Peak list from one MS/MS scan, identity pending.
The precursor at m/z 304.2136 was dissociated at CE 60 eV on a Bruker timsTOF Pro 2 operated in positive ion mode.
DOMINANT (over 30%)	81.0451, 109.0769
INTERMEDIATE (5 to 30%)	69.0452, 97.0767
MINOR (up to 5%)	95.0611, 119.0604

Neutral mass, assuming [M+H]+: 304.2136 - 1.0073 = 303.2063 Da.
The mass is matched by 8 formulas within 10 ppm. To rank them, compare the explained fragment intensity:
C16H25N5O +1.4 ppm, 100%
C13H26FN5O2 -2.4 ppm, 99%
C14H30N3O2P -4.1 ppm, 99%
Fragment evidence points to C16H25N5O; deviation +1.4 ppm, 7 rings plus double bonds.
Proposed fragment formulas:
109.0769 C6H9N2+, loss of C10H17N3O
97.0767 C5H9N2+, loss of C11H17N3O
95.0611 C5H7N2+, loss of C11H19N3O
81.0451 C4H5N2+, loss of C12H21N3O
69.0452 C3H5N2+, loss of C13H21N3O
Matched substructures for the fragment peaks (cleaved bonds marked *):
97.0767 *c1cncn1CC
95.0611 *c1cncn1CC
Correct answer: CCn1cncc1CNC1CCOC1c1ccnn1C(C)C with formula C16H25N5O
